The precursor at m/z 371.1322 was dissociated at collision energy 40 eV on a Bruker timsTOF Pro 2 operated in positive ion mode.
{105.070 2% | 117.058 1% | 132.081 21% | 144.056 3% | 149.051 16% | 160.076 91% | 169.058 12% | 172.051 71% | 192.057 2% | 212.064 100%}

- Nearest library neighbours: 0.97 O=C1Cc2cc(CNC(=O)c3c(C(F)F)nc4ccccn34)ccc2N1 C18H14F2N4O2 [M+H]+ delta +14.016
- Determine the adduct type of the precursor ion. [M+H]+
- Exact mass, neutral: 370.1241
- Candidate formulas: C19H16F2N4O2 (+2.1 ppm), C19H19FN4OS (-3.9 ppm), C14H16F6N4O (+5.7 ppm), C12H13F3N10O (+6.3 ppm); 119 CHNOPSFCl formulas within 10 ppm
- Candidate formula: C19H16F2N4O2
- RDBE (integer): 13
- Groups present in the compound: amide, lactam, benzene ring, pyridine, imidazole
- Identify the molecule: 2-(difluoromethyl)-N-[1-(2-oxo-2,3-dihydro-1H-indol-5-yl)ethyl]imidazo[1,2-a]pyridine-3-carboxamide
- Putative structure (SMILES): CC(NC(=O)c1c(C(F)F)nc2ccccn12)c1ccc2c(c1)CC(=O)N2
